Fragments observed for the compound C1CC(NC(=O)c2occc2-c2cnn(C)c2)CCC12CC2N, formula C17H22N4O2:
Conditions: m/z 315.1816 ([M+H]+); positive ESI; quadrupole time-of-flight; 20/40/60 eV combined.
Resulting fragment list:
- (79.0557 | 0.039) <C6H7+>
- (91.0557 | 0.021) <C7H7+>
- (96.0823 | 0.022) <C6H10N+>
- (107.0866 | 0.043) <C8H11+>
- (119.0615 | 0.272) <C7H7N2+>
- (124.1134 | 1.000) <C8H14N+>
- (134.0245 | 0.092) <C7H4NO2+>
- (147.0560 | 0.032) <C8H7N2O+>
- (160.0279 | 0.057) <C8H4N2O2+>
- (175.0512 | 0.732) <C9H7N2O2+>
- (192.0777 | 0.081) <C9H10N3O2+>
- (315.1826 | 0.068) <C17H23N4O2+>
CCS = 175.0
